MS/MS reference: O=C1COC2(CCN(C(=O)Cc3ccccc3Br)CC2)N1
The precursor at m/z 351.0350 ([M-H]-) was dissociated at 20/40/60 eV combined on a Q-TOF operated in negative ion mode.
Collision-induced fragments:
78.9190:0.12,96.0460:0.24,108.0453:0.27,126.0563:0.38,138.0561:0.27,155.0826:0.40,211.9722:0.12,351.0351:1.00
CCS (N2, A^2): 180.4
